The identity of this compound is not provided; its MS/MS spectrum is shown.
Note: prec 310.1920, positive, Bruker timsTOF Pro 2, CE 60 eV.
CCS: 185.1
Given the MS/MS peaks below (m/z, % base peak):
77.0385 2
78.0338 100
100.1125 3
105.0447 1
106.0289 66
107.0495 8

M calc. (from [M+H]+): 310.1920 - 1.0073 = 309.1847 Da
Of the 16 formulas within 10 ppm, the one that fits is C19H23N3O (+2.0 ppm, RDBE 10).
Explained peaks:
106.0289 C6H4NO+, loss of C13H20N2
78.0338 C5H4N+, loss of C14H20N2O
Fragment-to-structure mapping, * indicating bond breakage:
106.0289 *C(=O)c1cccnc1
78.0338 *c1cccnc1
Match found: C19H23N3O / CC1CCCCN1Cc1ccc(NC(=O)c2cccnc2)cc1
Spatial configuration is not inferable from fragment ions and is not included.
